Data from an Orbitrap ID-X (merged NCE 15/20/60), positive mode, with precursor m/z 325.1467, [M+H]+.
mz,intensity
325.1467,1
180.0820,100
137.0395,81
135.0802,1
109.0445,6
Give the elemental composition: C18H17FN4O
Can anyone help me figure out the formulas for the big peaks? 180.0820 C10H11FNO+, 137.0395 C8H6FO+, 109.0445 C7H6F+
Assigned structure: n1(CCNC(=O)c2cccc(C)c2F)cc(-c2ccccc2)nn1
